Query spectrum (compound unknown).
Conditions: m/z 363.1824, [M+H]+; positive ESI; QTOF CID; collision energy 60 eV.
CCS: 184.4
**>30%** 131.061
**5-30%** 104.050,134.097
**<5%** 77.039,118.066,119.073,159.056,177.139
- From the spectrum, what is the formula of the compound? C21H22N4O2
- Enter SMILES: Cc1cccc(N2CCN(C(=O)Cn3c(=O)cnc4ccccc43)CC2)c1
